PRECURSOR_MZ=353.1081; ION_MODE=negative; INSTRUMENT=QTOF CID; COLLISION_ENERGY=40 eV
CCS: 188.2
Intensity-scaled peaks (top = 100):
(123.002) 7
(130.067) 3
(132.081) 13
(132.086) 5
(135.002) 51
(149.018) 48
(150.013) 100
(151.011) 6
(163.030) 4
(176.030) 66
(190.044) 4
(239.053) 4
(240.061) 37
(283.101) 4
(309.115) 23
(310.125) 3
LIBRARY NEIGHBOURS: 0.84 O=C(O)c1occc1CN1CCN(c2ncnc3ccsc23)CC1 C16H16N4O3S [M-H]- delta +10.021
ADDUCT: [M-H]-
FORMULA: C18H18N4O2S
PRECURSOR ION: C18H17N4O2S-
SMILES: O=C(O)c1ccccc1CN1CCN(c2ncnc3sccc23)CC1
